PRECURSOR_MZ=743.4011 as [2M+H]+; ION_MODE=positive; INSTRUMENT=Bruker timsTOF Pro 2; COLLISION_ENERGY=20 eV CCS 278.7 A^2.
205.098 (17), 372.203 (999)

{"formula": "C19H25N5O3", "fragments": "372.203 C19H26N5O3+", "smiles": "Cc1noc(C2CCN(C(=O)c3ccc(NC(=O)NC(C)C)cc3)CC2)n1"}
